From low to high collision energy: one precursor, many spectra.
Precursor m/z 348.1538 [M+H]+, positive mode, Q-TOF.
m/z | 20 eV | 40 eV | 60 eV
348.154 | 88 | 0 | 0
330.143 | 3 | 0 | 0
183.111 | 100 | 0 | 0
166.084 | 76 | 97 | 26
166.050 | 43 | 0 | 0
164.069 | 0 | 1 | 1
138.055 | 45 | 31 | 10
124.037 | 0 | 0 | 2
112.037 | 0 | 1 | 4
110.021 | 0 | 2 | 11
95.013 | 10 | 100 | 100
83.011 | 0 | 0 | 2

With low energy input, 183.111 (C7H14F3N2+) is the prominent product ion; with high energy input, 95.013 (C5H3O2+) is.
1. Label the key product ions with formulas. 183.111 C7H14F3N2+, 166.084 C7H11F3N+, 166.050 C8H8NO3+, 138.055 C7H8NO2+, 110.021 C3H3F3N+, 95.013 C5H3O2+
2. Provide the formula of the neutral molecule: C15H20F3N3O3
3. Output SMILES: CC(NC(=O)c1ccoc1)C(=O)NC1CCCN(CC(F)(F)F)C1
